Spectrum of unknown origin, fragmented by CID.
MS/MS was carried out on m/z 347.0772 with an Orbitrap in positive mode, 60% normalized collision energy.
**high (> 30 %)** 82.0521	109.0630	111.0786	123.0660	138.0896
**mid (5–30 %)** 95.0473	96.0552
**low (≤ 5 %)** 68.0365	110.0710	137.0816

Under [M+H]+, neutral M equals 347.0772 - 1.0073 = 346.0699 Da.
Against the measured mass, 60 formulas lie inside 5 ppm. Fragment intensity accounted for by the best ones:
C10H11F5N4O4 -0.4 ppm, 100%
C18H10N4O4 -0.8 ppm, 100%
C10H14N6O6S +1.1 ppm, 100%
C13H11ClN8O2 +1.7 ppm, 100%
C13H13F3N4O2S -3.5 ppm, 100%
Equal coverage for C13H13F3N4O2S and C18H10N4O4 in the MS/MS; the formula we report is C13H13F3N4O2S (-3.5 ppm, RDBE 8).
Annotated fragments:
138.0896 C6H10N4+, loss of C7H4F3O2S
123.0660 C5H7N4+, loss of C8H7F3O2S
109.0630 C5H7N3+, loss of C8H7F3NO2S
96.0552 C4H6N3+, loss of C9H8F3NO2S
95.0473 C4H5N3+, loss of C9H9F3NO2S
Taken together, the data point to CN(C)c1ncc(NS(=O)(=O)c2cccc(C(F)(F)F)c2)cn1 (C13H13F3N4O2S).
